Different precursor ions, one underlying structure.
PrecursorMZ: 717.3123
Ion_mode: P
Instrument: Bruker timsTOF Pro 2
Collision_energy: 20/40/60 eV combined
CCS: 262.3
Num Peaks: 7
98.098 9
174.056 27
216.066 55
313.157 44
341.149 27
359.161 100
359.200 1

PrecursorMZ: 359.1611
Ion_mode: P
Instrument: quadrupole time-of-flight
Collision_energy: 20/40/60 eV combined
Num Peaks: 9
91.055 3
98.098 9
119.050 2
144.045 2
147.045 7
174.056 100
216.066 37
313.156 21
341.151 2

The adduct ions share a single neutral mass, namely 358.1525 from 717.3123 as [2M+H]+; 358.1538 from 359.1611 as [M+H]+.
formula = C19H22N2O5
fragments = from the [M+H]+ precursor, 313.156 C18H21N2O3+, 216.066 C12H10NO3+, 174.056 C10H8NO2+, 147.045 C9H7O2+, 98.098 C6H12N+
smiles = O=C1c2ccc(C)cc2C(=O)N1CCC(=O)NC1(C(=O)O)CCCCC1
